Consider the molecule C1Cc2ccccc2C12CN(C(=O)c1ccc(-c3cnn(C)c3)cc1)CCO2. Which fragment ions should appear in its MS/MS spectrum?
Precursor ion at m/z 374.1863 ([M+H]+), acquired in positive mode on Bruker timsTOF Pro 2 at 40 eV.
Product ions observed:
# over 30%
185.071
# 5 to 30%
374.187 129.070 157.076 130.067 171.092
# up to 5%
116.050 128.063 142.053
